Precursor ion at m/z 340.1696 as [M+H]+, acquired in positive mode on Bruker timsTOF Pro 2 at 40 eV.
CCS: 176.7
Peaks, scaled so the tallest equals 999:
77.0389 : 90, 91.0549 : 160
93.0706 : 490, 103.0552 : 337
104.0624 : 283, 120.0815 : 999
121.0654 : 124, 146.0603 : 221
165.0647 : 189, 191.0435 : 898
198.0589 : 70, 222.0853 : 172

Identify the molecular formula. C16H25N3O3S. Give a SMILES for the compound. CNS(=O)(=O)Cc1ccc(CNC(=O)NC2CCCCC2)cc1.
